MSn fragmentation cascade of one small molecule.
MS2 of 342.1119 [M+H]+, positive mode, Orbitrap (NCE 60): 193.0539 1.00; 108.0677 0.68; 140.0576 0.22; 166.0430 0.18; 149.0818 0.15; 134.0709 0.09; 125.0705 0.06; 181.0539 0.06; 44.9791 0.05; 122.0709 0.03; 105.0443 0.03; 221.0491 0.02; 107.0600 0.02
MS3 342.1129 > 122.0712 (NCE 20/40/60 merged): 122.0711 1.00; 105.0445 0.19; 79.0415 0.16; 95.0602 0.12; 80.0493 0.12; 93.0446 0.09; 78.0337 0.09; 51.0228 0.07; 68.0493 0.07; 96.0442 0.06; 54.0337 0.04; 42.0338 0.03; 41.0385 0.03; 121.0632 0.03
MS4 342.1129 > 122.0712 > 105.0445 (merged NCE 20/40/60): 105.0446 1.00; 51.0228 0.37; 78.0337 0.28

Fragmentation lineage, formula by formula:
C15H16N7OS+ -(C9H8N4OS)-> C6H8N3+ -(H3N)-> C6H5N2+
Question: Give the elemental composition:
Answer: C15H15N7OS
Question: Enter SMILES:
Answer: Cc1cc(C)n2nc(SCC(=O)NN=Cc3cccnc3)nc2n1
